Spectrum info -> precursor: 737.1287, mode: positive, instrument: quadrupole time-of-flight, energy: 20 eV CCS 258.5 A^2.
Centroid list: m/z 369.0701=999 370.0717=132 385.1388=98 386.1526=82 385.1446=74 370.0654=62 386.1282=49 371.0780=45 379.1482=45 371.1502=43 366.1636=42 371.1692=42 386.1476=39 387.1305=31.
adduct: [2M+H]+
formula: C14H16N4O4S2
rdbe: 9
